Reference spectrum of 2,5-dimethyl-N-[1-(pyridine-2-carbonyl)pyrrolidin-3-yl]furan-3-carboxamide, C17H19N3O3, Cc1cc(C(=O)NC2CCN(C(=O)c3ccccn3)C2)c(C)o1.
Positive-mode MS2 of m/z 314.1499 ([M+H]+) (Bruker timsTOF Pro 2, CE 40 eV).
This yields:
78.0345, 14 C5H4N+;
81.0343, 4 C5H5O+;
106.0290, 5 C6H4NO+;
123.0445, 100 C7H7O2+
